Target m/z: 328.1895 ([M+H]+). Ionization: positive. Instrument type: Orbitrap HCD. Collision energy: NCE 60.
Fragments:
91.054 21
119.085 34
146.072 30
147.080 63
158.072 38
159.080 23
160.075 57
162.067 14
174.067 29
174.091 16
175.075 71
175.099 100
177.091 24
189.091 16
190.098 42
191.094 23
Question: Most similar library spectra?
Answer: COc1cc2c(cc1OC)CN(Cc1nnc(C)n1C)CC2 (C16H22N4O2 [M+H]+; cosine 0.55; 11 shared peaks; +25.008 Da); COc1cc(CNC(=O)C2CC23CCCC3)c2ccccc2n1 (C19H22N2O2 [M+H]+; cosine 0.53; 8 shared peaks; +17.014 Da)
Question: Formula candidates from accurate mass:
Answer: C15H25F4NO2 (+0.2 ppm), C20H25NO3 (-3.7 ppm), C16H21N7O (+4.5 ppm); 15 CHNOPSFCl formulas within 5 ppm
Question: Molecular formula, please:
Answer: C20H25NO3
Question: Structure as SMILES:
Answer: CCc1ccc(OCC2NCCc3cc(OC)c(OC)cc32)cc1
